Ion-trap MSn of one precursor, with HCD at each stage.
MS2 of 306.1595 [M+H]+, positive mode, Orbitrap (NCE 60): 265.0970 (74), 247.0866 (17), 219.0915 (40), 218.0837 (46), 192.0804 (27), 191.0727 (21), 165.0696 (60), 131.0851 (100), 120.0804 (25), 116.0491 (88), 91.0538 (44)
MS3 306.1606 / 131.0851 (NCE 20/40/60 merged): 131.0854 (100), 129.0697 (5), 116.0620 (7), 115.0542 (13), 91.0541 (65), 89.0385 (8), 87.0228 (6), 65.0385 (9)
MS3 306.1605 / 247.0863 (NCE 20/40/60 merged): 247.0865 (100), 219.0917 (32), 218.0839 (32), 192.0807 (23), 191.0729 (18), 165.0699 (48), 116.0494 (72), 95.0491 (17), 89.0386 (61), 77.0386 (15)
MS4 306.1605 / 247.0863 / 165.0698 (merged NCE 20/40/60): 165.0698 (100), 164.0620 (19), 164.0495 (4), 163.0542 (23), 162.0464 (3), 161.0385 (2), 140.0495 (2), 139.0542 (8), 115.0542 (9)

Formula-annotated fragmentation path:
C19H20N3O+, minus C3H9N gives C16H11N2O+
1. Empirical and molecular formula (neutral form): C19H19N3O
2. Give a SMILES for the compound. CCN(C)C(=O)c1cc(-c2ccccc2)n(-c2ccccc2)n1
